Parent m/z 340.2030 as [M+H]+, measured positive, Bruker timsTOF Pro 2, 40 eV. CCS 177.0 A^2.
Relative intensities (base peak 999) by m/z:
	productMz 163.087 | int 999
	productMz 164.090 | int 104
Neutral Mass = 339.1947
Formula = C20H25N3O2
Precursor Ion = C20H26N3O2+
Fragments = 163.087 C9H11N2O+
Smiles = Cn1nc(C(=O)N2CCOC(Cc3ccccc3)C2)c2c1CCCC2
